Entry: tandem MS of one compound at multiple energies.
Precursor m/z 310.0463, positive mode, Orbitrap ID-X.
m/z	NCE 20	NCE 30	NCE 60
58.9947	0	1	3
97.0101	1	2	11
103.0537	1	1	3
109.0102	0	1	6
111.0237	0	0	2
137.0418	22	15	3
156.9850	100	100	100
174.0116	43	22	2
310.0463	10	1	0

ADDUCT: [M+H]+
FORMULA: C15H13ClFNOS
SMILES: O=C(NCC1(c2ccsc2)CC1)c1ccc(F)cc1Cl
